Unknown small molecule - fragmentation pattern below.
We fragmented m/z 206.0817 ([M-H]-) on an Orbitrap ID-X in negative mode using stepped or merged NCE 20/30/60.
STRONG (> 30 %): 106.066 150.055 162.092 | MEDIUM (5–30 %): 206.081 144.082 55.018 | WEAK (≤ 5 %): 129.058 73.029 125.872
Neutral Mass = 207.0895
Fragments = 162.092 C10H12NO-, 150.055 C8H8NO2-, 106.066 C7H8N-
Formula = C11H13NO3
Rdbe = 6
Smiles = N(C(=O)CC)c1c(C)cccc1C(=O)O
